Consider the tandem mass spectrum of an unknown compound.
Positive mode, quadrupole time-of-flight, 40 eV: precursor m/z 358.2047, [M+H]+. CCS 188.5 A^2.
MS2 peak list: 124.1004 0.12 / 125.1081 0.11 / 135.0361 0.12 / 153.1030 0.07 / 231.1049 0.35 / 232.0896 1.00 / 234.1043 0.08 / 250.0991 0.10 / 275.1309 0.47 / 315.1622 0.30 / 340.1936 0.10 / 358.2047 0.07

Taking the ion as [M+H]+, the neutral mass is 358.2047 - 1.0073 = 357.1974 Da.
Filtering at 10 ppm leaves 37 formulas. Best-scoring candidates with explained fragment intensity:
C13H32ClN5O2S +2.5 ppm, 83%
C19H24FN5O +2.6 ppm, 97%
C12H32N5O3PS +3.0 ppm, 93%
C11H28FN7O3S +4.4 ppm, 93%
C22H23N5 +5.8 ppm, 86%
best_formula=C19H24FN5O ppm_error=+2.6 rdbe=10
Given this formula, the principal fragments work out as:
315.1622 C17H20FN4O+, loss of C2H5N
275.1309 C14H16FN4O+, loss of C5H9N
232.0896 C12H11FN3O+, loss of C7H14N2
231.1049 C12H12FN4+, loss of C7H13NO
125.1081 C7H13N2+, loss of C12H12FN3O
The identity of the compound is CCCc1nc(C(=O)N2CCN3CCCC3C2)nn1-c1ccccc1F, formula C19H24FN5O.
